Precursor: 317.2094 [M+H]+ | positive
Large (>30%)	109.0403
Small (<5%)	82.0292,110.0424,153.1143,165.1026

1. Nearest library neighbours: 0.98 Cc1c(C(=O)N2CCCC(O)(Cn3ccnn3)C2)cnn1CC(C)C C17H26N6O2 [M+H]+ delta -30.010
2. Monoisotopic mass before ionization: 316.2012
3. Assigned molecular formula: C16H24N6O
4. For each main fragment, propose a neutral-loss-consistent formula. 153.1143 C7H13N4+; 109.0403 C5H5N2O+
5. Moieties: amide; piperidine; pyrazole
6. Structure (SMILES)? Cc1c(C(=O)N2CCCCC2c2nc[nH]n2)cnn1C(C)(C)C
7. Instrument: Bruker timsTOF Pro 2
8. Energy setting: 40 eV
9. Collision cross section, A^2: 178.3
